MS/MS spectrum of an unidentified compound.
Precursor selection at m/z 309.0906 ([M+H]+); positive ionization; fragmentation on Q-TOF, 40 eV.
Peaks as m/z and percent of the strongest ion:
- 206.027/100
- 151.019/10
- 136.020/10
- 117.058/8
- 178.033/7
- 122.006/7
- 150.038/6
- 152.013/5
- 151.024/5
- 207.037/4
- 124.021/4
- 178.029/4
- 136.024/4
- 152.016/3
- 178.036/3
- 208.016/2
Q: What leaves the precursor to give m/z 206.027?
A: C4H9NO2
Q: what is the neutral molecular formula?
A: C14H16N2O4S
Q: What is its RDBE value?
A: 8
Q: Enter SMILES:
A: CC(C(=O)O)N(C)C(=O)c1ccc2c(c1)NC(=O)CCS2
Q: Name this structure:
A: 2-[N-methyl-1-(4-oxo-2,3,4,5-tetrahydro-1,5-benzothiazepin-7-yl)formamido]propanoic acid
